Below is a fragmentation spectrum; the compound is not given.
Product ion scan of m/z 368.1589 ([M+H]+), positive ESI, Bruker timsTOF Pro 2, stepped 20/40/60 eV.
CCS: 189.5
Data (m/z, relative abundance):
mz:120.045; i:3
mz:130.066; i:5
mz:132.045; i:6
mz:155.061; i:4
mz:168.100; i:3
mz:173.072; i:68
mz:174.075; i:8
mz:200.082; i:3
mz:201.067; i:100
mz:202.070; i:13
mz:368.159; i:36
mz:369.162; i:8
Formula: C18H20F3N3O2
Groups: amide, benzene ring, pyrimidine, trifluoromethyl
Smiles: O=C(CCc1nc2ccccc2c(=O)[nH]1)NC1CCCC(C(F)(F)F)C1
